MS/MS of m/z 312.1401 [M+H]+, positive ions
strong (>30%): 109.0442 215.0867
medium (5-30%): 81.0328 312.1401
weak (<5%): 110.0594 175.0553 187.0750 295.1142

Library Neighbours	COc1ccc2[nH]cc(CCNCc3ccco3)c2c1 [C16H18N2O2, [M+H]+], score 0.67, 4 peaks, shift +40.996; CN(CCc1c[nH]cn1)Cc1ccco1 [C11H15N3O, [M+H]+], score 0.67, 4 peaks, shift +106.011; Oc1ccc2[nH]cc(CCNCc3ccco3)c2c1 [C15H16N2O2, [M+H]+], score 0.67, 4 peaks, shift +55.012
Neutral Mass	311.1322
Formula	C19H18FNO2
Fragments	215.0867 C14H12FO+; 110.0594 C6H8NO+; 109.0442 C7H6F+; 81.0328 C5H5O+
Diagnostic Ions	109.0442 = fluorobenzyl
Smiles	c1(CNCc2ccccc2OCc2ccc(F)cc2)ccco1
Instrument	Orbitrap ID-X
Collision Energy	15% (normalized)
